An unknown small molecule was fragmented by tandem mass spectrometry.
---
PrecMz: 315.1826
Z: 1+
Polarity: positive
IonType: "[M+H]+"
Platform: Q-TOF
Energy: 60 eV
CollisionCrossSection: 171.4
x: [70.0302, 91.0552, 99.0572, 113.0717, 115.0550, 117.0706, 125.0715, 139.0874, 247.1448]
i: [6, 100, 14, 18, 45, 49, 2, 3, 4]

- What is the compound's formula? C17H22N4O2
- Resolved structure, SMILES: O=C(NCCn1ccnc1)N1CCOC(Cc2ccccc2)C1
- Which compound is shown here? 2-benzyl-N-[2-(1H-imidazol-1-yl)ethyl]morpholine-4-carboxamide
